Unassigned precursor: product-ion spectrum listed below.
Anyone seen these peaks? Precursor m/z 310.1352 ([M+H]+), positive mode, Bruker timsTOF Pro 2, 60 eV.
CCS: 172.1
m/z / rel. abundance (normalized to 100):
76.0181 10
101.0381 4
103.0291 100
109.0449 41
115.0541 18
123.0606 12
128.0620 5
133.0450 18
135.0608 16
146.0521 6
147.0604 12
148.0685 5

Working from [M+H]+: M = 310.1352 - 1.0073 = 309.1279 Da.
Mass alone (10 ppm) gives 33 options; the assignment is C18H16FN3O, error +0.6 ppm, RDBE 12.
Observed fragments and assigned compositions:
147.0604 C10H8F+, loss of C8H9N3O
135.0608 C9H8F+, loss of C9H9N3O
133.0450 C9H6F+, loss of C9H11N3O
123.0606 C8H8F+, loss of C10H9N3O
115.0541 C9H7+, loss of C9H10FN3O
109.0449 C7H6F+, loss of C11H11N3O; fluorobenzyl
103.0291 C6H3N2+, loss of C12H14FNO
Confirmed: CC1CCN(C(=O)c2ccc(C#N)cn2)C1c1cccc(F)c1 (C18H16FN3O).
